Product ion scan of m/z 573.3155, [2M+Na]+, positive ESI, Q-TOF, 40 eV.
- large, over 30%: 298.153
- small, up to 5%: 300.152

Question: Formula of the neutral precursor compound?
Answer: C15H21N3O2
Question: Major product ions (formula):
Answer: 298.153 C15H21N3NaO2+
